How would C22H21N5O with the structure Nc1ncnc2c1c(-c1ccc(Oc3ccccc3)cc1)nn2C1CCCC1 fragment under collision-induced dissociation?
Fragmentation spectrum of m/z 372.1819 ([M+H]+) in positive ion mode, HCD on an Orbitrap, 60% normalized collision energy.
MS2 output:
304.120,100 C17H14N5O+
210.078,25 C11H8N5+
211.086,14
183.079,12
209.046,11 C11H5N4O+
287.094,9 C17H11N4O+
184.075,9
277.109,9 C16H13N4O+
235.087,9
65.038,8 C5H5+
181.051,7
111.044,6
260.082,4 C16H10N3O+
93.033,4 C6H5O+
262.098,3 C16H12N3O+
